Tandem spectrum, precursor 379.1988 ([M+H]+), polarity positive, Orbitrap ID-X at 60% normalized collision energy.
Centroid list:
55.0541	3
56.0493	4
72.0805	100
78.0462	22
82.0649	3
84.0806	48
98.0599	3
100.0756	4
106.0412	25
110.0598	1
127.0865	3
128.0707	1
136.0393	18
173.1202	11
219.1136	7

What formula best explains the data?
C18H26N4O5
Structure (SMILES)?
NC(CCCCNC(=O)OCc1ccc([N+](=O)[O-])cc1)C(=O)N1CCCC1
